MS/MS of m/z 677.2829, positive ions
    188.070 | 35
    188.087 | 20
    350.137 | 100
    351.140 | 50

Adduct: [2M+Na]+
Formula: C19H21NO4
Smiles: COc1cccc(C(=O)NC(CC(=O)O)c2cccc(C)c2)c1C
Instrument: Bruker timsTOF Pro 2
Collision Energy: 60 eV
Ccs: 267.6
